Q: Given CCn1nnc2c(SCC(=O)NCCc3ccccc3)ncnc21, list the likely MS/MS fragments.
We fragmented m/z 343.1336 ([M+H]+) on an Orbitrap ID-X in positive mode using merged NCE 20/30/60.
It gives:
94.040 (5), 95.990 (3), 105.070 (7), 106.040 (4), 111.001 (8), 138.012 (29), 138.996 (18), 166.007 (20), 194.050 (5), 196.065 (4), 222.044 (100), 223.111 (3)
